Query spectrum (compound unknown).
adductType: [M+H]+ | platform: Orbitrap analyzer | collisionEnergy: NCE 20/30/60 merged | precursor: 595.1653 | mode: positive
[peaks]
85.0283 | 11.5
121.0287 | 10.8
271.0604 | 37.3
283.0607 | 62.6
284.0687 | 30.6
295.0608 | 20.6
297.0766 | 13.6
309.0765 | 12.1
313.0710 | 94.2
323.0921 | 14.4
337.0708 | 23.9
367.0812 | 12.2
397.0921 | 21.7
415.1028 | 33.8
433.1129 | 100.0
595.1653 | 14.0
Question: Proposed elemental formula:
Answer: C27H30O15
Question: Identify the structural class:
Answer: Flavonoids / Flavonoid glycosides
Question: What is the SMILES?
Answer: c1(-c2cc(=O)c3c(O)c(C4OC(CO)C(O)C(O)C4O)c(O)c(C4OC(CO)C(O)C(O)C4O)c3o2)ccc(O)cc1
Question: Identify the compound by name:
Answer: Vicenin 2
Question: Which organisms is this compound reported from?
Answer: Passiflora incarnata, Citrus reticulata and others
